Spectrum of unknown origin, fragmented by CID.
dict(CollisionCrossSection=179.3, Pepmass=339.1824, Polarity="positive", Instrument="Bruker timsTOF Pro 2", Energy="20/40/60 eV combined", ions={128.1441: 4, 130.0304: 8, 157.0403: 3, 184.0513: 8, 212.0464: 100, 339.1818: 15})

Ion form [M+H]+; neutral M computed as 339.1824 - 1.0073 = 338.1751.
Formula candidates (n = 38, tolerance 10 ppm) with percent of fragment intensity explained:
C17H27N2O3P -2.4 ppm, 98%
C19H22N4O2 +2.5 ppm, 100%
C14H23ClN8 +5.0 ppm, 100%
C12H27FN6S2 +8.5 ppm, 100%
While C19H22N4O2 and C14H23ClN8 explain an equal share of the peaks, the assignment goes to C19H22N4O2 (+2.5 ppm, RDBE 11).
Product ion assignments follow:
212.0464 C11H6N3O2+, loss of C8H17N
184.0513 C10H6N3O+, loss of C9H17NO
128.1441 C8H18N+, loss of C11H5N3O2
Parts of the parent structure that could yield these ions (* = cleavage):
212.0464 *C(=O)c1c[nH]n2c1nc(=O)c1ccccc12
184.0513 *c1c[nH]n2c1nc(=O)c1ccccc12
128.1441 *N1CC(C)CCCC1C
This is 3-(2,6-dimethylazepane-1-carbonyl)-1H,5H-pyrazolo[1,5-a]quinazolin-5-one (C19H22N4O2): CC1CCCC(C)N(C(=O)c2c[nH]n3c2nc(=O)c2ccccc23)C1
